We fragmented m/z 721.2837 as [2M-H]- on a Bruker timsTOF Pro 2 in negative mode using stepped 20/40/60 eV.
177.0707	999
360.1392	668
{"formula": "C18H23N3O3S", "name": "N-[(naphthalen-2-yl)methyl]-4-(sulfamoylmethyl)piperidine-1-carboxamide", "smiles": "NS(=O)(=O)CC1CCN(C(=O)NCc2ccc3ccccc3c2)CC1"}
